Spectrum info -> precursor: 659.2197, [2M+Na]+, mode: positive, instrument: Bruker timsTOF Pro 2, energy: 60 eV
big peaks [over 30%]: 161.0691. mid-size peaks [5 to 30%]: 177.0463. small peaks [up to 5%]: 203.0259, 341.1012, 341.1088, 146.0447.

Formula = C15H18N4O2S
Fragments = 177.0463 C7H10N2NaS+; 161.0691 C7H10N2NaO+
Smiles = COc1ccc(C)nc1NC(=O)NCc1nc(C2CC2)cs1
Name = 3-[(4-cyclopropyl-1,3-thiazol-2-yl)methyl]-1-(3-methoxy-6-methylpyridin-2-yl)urea
